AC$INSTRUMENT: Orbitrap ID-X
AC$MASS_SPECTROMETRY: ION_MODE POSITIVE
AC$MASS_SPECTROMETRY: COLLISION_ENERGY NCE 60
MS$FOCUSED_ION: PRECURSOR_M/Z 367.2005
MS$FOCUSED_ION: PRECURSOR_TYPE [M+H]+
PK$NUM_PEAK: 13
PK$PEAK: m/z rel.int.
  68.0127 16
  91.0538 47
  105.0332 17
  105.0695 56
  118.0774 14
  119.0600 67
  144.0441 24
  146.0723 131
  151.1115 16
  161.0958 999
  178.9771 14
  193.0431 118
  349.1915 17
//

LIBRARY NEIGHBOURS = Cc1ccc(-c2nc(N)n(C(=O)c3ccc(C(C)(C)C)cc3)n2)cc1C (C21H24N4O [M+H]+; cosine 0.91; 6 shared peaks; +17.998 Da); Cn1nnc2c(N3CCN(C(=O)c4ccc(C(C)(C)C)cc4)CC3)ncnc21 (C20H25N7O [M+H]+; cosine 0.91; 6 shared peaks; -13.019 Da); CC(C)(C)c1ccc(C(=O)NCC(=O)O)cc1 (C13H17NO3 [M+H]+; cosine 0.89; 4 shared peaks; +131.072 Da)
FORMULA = C22H26N2O3
FRAGMENTS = 161.0958 C11H13O+; 146.0723 C10H10O+; 119.0600 C7H7N2+; 91.0538 C7H7+
RDBE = 11
NAME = 4-tert-butyl-N-[4-methoxy-3-(2-oxopyrrolidin-1-yl)phenyl]benzamide
SMILES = c1(N2CCCC2=O)cc(NC(=O)c2ccc(C(C)(C)C)cc2)ccc1OC
